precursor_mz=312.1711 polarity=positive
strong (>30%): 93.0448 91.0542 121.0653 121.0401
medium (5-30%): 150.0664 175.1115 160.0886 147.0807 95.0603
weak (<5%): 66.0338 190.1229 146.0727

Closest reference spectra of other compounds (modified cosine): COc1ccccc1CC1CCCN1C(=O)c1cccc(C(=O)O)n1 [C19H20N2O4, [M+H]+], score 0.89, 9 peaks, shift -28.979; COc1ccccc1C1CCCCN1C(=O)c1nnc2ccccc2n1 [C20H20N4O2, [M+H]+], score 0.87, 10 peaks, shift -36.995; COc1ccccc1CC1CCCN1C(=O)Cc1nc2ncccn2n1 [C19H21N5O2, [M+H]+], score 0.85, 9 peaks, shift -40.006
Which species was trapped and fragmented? [M+H]+
Q: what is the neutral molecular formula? C18H21N3O2
Signature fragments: 91.0542 = benzyl/tropylium
Translate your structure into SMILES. COc1ccccc1CC1CCCN1C(=O)c1cnc(C)cn1
MS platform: Bruker timsTOF Pro 2
Collision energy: 40 eV
Collision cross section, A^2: 169.9
